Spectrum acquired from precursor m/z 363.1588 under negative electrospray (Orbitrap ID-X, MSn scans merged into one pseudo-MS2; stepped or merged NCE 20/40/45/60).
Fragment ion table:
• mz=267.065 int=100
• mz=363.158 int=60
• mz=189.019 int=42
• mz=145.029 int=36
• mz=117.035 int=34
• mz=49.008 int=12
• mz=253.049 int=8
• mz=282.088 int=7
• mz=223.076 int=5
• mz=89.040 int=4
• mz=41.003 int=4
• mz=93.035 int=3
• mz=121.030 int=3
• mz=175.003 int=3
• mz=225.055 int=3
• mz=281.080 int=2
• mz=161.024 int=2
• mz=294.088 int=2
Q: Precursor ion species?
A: [M-H]-
Q: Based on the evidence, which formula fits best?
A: C23H24O4
Q: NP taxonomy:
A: Polyketides > Phloroglucinols > Acyl phloroglucinols
Q: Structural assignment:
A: C1CC2C3C(c4c(cc(O)c(C(=O)c5ccccc5)c4O)OC13C)C2(C)C
Q: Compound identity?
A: Clusiacyclol A
